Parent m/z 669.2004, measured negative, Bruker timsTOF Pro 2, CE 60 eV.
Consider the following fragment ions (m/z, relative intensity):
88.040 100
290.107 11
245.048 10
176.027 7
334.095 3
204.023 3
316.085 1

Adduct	[2M-H]-
Formula	C16H18ClN3O3
Fragments	290.107 C15H17ClN3O-, 245.048 C13H10ClN2O-, 176.027 C10H7ClN-, 88.040 C3H6NO2-
Smiles	C(C(=O)N(C)CC(=O)O)c1c(C)nn(-c2ccc(Cl)cc2)c1C
